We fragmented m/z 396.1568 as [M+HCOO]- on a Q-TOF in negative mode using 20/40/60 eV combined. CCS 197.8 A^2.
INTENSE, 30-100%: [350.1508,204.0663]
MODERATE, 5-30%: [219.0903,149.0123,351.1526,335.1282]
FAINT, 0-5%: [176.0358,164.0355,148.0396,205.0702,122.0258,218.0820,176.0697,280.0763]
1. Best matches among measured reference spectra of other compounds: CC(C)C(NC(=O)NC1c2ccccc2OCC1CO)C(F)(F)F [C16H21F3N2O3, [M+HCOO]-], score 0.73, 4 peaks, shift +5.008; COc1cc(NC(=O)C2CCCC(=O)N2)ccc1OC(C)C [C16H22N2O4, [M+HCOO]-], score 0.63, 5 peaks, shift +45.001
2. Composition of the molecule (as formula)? C20H21N3O3
3. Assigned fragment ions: 350.1508 C20H20N3O3-, 204.0663 C11H10NO3-, 176.0358 C9H6NO3-
4. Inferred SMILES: COc1ccc(NC(=O)C2CCC2)cc1OCc1cn2ccccc2n1
